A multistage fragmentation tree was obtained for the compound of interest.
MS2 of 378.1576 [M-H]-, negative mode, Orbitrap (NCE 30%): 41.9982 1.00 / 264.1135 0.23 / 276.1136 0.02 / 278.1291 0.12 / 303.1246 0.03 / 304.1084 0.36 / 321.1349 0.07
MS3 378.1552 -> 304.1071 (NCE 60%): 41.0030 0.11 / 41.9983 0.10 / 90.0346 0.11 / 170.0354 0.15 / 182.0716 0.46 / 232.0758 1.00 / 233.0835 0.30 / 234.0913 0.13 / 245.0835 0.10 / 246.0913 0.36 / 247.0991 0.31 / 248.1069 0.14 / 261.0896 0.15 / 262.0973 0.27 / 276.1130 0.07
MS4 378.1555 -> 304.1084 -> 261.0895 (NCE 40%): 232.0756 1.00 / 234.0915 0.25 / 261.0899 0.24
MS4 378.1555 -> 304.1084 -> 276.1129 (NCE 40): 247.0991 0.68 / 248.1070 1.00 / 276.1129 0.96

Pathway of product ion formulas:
C20H20N5O3- -(C2H6N2O)-> C18H14N3O2- -(C2H3O)-> C16H11N3O-
C20H20N5O3- -(C2H6N2O)-> C18H14N3O2- -(CO)-> C17H14N3O-
Q: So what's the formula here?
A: C20H21N5O3
Q: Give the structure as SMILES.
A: O=c1c2c(n(CC(=O)NC(=O)NC)c3cc(-c4cccc(C)c4)nn13)CCC2
